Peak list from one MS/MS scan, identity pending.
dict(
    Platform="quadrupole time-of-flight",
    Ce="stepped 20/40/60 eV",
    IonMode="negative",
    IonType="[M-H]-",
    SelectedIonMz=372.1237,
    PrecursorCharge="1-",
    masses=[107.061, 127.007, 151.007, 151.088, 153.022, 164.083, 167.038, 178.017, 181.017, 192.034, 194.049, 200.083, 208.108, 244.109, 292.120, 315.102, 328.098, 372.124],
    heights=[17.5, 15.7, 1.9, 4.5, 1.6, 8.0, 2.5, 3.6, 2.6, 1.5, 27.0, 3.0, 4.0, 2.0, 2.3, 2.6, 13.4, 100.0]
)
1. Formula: C18H20ClN5O2
2. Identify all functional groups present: amide; pyridine; imidazole; pyrazole; aryl chloride
3. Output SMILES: CC1Cc2c(C(=O)N(C)Cc3cnc4ccc(Cl)cn34)n[nH]c2C(C)O1
